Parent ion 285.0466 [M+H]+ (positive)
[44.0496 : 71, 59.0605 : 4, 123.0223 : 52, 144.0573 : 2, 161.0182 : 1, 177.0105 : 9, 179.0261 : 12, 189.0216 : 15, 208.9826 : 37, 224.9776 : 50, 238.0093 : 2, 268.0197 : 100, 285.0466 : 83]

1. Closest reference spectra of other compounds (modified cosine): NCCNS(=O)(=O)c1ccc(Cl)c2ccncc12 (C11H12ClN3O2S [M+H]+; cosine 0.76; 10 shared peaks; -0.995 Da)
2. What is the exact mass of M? 284.0386
3. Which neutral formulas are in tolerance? C8H14FN2O4PS (-0.9 ppm), C9H14ClFN2O3S (-1.6 ppm), C12H13ClN2O2S (+2.5 ppm), C10H15ClFO4P (+4.5 ppm), C10H9FN4O3S (+4.9 ppm); 31 CHNOPSFCl formulas within 5 ppm
4. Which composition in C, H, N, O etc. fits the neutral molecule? C12H13ClN2O2S
5. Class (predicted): Naphthalenes / Naphthalene sulfonic acids and derivatives
6. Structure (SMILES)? c1ccc(Cl)c2cccc(S(=O)(=O)NCCN)c12
7. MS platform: Orbitrap ID-X
8. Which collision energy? NCE 20
